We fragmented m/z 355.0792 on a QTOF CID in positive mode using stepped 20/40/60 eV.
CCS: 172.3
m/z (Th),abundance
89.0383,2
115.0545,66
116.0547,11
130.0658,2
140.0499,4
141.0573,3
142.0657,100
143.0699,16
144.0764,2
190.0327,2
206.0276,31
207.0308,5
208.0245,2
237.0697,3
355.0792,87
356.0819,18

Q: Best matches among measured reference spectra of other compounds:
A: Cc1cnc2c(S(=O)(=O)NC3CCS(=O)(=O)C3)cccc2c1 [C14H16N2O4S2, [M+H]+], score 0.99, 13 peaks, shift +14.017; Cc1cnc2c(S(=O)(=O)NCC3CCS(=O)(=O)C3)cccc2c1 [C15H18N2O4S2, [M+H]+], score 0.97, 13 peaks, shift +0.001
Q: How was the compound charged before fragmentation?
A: [M+H]+
Q: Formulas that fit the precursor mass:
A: C23H14O2S (+1.3 ppm), C8H7F5N10O (-1.5 ppm), C15H18N2O4S2 (+3.2 ppm), C15H10F4N4O2 (-5.8 ppm), C11H12FN8O3P (-9.8 ppm); 135 CHNOPSFCl formulas within 10 ppm
Q: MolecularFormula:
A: C15H18N2O4S2
Q: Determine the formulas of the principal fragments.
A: 237.0697 C11H13N2O2S+, 206.0276 C10H8NO2S+, 142.0657 C10H8N+, 140.0499 C10H6N+
Q: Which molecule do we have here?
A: N-(1,1-dioxo-1lambda6-thiolan-3-yl)-N,3-dimethylquinoline-8-sulfonamide
Q: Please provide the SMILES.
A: Cc1cnc2c(S(=O)(=O)N(C)C3CCS(=O)(=O)C3)cccc2c1
